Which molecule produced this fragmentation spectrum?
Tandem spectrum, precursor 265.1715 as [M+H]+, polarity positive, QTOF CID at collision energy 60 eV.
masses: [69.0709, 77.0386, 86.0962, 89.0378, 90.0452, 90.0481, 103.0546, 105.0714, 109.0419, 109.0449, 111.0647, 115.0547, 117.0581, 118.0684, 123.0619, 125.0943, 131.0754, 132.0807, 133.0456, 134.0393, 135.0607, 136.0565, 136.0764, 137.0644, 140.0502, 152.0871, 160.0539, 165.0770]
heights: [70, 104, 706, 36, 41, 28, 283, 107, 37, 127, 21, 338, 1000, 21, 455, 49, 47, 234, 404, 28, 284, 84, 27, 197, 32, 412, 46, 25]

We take [M+H]+, so the intact neutral weighs 265.1715 - 1.0073 = 264.1642 Da.
At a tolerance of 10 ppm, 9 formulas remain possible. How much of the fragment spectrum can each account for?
C15H21FN2O +1.6 ppm, 95%
C18H20N2 +6.0 ppm, 56%
C15H24N2S -6.8 ppm, 56%
C8H18F2N8 +7.5 ppm, 72%
The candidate C15H21FN2O wins on explained fragment intensity; error +1.6 ppm, RDBE 6.
Main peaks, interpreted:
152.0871 C9H11FN+, loss of C6H11NO
137.0644 C8H8FN+, loss of C7H14NO
135.0607 C9H8F+, loss of C6H14N2O
133.0456 C9H6F+, loss of C6H16N2O
132.0807 C9H10N+, loss of C6H12FNO
123.0619 C8H8F+, loss of C7H14N2O
115.0547 C9H7+, loss of C6H15FN2O
103.0546 C8H7+, loss of C7H15FN2O
86.0962 C5H12N+, loss of C10H10FNO
All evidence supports C15H21FN2O with the connectivity CCCCC(N)C(=O)N1CCc2c(F)cccc2C1.
